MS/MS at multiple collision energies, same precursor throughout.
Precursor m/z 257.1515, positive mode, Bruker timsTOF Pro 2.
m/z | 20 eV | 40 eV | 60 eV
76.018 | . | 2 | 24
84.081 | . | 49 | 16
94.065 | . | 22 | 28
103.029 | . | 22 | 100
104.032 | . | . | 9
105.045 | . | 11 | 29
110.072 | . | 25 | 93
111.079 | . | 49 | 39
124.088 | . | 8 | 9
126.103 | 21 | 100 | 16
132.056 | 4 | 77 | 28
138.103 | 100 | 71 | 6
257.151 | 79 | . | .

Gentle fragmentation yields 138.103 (C7H12N3+) as the main ion, while stronger fragmentation makes 103.029 (C6H3N2+) the main ion.
Adduct: [M+H]+
Formula: C13H16N6
Smiles: CC(C)c1nnc(CNc2ccc(C#N)cn2)n1C
Name: 6-({[4-methyl-5-(propan-2-yl)-4H-1,2,4-triazol-3-yl]methyl}amino)pyridine-3-carbonitrile
